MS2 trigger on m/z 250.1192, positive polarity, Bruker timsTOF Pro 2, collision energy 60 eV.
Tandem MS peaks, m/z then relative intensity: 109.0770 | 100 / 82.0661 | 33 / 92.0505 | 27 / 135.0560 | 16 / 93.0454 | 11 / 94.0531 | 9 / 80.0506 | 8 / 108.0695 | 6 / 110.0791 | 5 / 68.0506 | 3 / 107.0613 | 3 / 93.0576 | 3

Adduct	[M+H]+
Neutral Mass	249.1113
Precursor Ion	C12H16N3O3+
Fragments	135.0560 C7H7N2O+, 109.0770 C6H9N2+, 93.0454 C5H5N2+, 92.0505 C6H6N+, 82.0661 C5H8N+
Formula	C12H15N3O3
Rdbe	7
Groups	carboxylic acid, amide, secondary amine, pyridine, pyrrolidine
Smiles	Cc1cncc(NC(=O)C2CCC(C(=O)O)N2)c1
